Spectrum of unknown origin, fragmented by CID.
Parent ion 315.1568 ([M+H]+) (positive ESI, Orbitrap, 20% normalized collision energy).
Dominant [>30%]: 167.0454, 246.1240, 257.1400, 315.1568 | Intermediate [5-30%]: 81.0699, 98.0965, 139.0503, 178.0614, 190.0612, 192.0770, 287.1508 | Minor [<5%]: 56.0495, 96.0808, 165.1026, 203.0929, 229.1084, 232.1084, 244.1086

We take [M+H]+, so the intact neutral weighs 315.1568 - 1.0073 = 314.1495 Da.
My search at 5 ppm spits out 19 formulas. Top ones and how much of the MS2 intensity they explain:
C15H18N6O2 +1.3 ppm, 89%
C12H19FN6O3 -2.4 ppm, 65%
C12H22ClF3N4 +3.2 ppm, 51%
C10H19ClN10 +4.0 ppm, 48%
Fragment-based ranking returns C15H18N6O2; error = +1.3 ppm, RDBE = 10.
Fragment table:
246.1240 C13H16N3O2+, loss of C2H3N3
244.1086 C13H14N3O2+, loss of C2H5N3
232.1084 C12H14N3O2+, loss of C3H5N3
192.0770 C9H10N3O2+, loss of C6H9N3
190.0612 C9H8N3O2+, loss of C6H11N3
178.0614 C8H8N3O2+, loss of C7H11N3
98.0965 C6H12N+, loss of C9H7N5O2
96.0808 C6H10N+, loss of C9H9N5O2
81.0699 C6H9+, loss of C9H10N6O2
Proposed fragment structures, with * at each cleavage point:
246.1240 *CC1CCCN(C(=O)c2ccc(C(N)=O)cn2)C1
244.1086 *CC1CCCN(C(=O)c2ccc(C(N)=O)cn2)C1
232.1084 *C1CCCN(C(=O)c2ccc(C(N)=O)cn2)C1
98.0965 *CC1CCCN(*)C1
Formula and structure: C15H18N6O2; NC(=O)c1ccc(C(=O)N2CCCC(Cn3ccnn3)C2)nc1
